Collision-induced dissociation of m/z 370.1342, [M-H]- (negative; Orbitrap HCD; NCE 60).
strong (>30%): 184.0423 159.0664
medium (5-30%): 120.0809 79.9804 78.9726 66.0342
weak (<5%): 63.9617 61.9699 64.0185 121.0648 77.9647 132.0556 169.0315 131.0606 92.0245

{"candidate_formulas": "C18H21N5O2S (-0.3 ppm), C14H24ClF2N3O4 (-2.3 ppm), C12H27Cl2N7S (-2.9 ppm), C12H24Cl2FN7O (+3.1 ppm), C10H20ClF2N9O2 (+4.9 ppm); 38 CHNOPSFCl formulas within 5 ppm", "formula": "C18H21N5O2S", "fragments": "184.0423 C6H8N4OS-", "smiles": "Cc1ccc(C)c(S(=O)(=O)NCCNc2ccc(-n3cccc3)nn2)c1"}
